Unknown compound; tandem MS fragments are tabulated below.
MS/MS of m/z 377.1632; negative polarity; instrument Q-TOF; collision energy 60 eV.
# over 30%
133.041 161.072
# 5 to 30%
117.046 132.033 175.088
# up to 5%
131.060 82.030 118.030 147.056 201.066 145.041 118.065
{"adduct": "[M-H]-", "formula": "C21H22N4O3", "smiles": "CCn1c(=O)n(CC(=O)Nc2cccc(C3CCC(=O)N3)c2)c2ccccc21"}
